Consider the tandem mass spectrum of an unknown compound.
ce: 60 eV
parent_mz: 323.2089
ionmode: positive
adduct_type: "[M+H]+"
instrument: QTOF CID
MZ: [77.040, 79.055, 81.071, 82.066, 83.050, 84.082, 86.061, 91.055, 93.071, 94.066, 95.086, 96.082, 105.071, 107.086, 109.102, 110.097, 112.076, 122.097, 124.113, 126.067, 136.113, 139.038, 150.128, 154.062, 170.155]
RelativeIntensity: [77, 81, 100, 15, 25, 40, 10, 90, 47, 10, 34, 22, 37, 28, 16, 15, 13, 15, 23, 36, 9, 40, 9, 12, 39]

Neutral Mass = 322.2005
Precursor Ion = C16H27N4O3+
Diagnostic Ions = 84.082 = tetrahydropyridinium (piperidine type)
Formula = C16H26N4O3
Smiles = COc1nn(C)cc1NC(=O)N1CCCC(C2CCOCC2)C1
